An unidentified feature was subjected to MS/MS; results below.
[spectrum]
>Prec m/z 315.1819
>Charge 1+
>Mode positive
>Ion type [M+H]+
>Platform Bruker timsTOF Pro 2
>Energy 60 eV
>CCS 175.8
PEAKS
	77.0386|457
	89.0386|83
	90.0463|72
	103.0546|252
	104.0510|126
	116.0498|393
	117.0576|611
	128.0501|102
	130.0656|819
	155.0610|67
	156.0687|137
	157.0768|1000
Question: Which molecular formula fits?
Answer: C17H22N4O2
Question: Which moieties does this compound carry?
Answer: amide, alcohol, tertiary amine, benzene ring, piperidine, pyrazole
Question: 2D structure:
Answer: NC(=O)CC1(O)CCCN(Cc2ccn(-c3ccccc3)n2)C1
Question: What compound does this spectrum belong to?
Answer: 2-{3-hydroxy-1-[(1-phenyl-1H-pyrazol-3-yl)methyl]piperidin-3-yl}acetamide
